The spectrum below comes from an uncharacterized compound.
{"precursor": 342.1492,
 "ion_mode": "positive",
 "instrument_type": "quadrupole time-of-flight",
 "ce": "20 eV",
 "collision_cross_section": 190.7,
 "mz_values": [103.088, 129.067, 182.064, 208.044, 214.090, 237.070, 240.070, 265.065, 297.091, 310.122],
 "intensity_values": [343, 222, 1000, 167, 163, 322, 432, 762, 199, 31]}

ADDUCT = [M+H]+
NEUTRAL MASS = 341.1409
FORMULA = C15H23N3O4S
RDBE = 6
SMILES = CCNC(=O)CNC(=O)Nc1sc(C(C)(C)C)cc1C(=O)OC
